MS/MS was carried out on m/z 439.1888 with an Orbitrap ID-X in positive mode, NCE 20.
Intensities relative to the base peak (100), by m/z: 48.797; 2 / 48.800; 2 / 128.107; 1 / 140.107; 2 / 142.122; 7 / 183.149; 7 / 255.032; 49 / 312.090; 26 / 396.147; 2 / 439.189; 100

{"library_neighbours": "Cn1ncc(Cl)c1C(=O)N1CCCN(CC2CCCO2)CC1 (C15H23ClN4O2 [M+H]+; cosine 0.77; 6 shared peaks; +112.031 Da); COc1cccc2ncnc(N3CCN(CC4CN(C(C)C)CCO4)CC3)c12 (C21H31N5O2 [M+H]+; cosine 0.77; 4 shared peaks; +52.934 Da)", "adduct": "[M+H]+", "candidate_formulas": "C21H31Cl2F3N2 (-0.3 ppm), C24H27ClN4O2 (-1.7 ppm), C19H30ClF3N4S (-3.8 ppm); 99 CHNOPSFCl formulas within 5 ppm", "formula": "C24H27ClN4O2", "precursor_ion": "C24H28ClN4O2+", "fragments": "312.090 C17H15ClN3O+; 255.032 C14H8ClN2O+; 183.149 C10H19N2O+; 142.122 C8H16NO+", "smiles": "O=C(c1ccc2ncn(-c3ccc(Cl)cc3)c2c1)N1CCCN(CC2CCCO2)CC1"}
